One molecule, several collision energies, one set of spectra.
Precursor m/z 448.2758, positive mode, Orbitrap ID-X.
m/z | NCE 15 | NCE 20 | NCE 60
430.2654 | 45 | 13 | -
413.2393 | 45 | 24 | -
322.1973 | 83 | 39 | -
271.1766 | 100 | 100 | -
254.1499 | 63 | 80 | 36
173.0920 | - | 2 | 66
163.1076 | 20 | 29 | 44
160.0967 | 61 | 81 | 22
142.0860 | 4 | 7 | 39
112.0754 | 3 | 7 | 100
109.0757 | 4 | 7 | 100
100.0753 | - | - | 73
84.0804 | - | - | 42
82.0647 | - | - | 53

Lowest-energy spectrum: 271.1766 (C12H23N4O3+) on top. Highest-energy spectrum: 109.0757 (C6H9N2+) on top.
What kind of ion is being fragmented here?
[M+H]+
Which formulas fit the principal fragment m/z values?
430.2654 C19H36N5O6+; 413.2393 C19H33N4O6+; 322.1973 C13H28N3O6+; 271.1766 C12H23N4O3+; 254.1499 C12H20N3O3+; 173.0920 C7H13N2O3+; 163.1076 C6H15N2O3+; 160.0967 C7H14NO3+
Composition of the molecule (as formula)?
C19H37N5O7
Classification:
Organooxygen compounds / Carbohydrates and carbohydrate conjugates
Structure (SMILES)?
CNC1C(O)C(OC2C(N)CC(N)C(OC3OC(CN)=CCC3N)C2O)OCC1(C)O
What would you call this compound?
sisomicin
Taxa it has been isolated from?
Micromonospora inyonensis
